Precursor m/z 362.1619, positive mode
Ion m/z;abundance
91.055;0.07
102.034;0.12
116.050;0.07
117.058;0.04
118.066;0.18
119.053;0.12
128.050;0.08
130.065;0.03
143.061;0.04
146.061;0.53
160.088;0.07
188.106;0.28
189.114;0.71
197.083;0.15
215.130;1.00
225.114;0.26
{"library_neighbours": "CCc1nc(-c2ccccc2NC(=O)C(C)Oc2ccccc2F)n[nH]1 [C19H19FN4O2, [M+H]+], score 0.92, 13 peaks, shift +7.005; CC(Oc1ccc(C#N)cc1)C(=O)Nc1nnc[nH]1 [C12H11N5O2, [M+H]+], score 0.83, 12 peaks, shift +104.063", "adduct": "[M+H]+", "candidate_formulas": "C12H21ClFN9O (+1.3 ppm), C20H19N5O2 (+2.1 ppm), C14H29F2NO3S2 (-3.0 ppm), C17H29ClNO3P (-7.6 ppm), C18H18F3N5 (+8.8 ppm); 66 CHNOPSFCl formulas within 10 ppm", "formula": "C20H19N5O2", "fragments": "225.114 C13H13N4+; 215.130 C12H15N4+; 189.114 C10H13N4+; 146.061 C9H8NO+; 118.066 C8H8N+", "name": "2-(4-cyanophenoxy)-N-[2-(3-ethyl-1H-1,2,4-triazol-5-yl)phenyl]propanamide", "smiles": "CCc1n[nH]c(-c2ccccc2NC(=O)C(C)Oc2ccc(C#N)cc2)n1", "instrument": "Bruker timsTOF Pro 2", "collision_energy": "40 eV", "ccs": "186.1"}
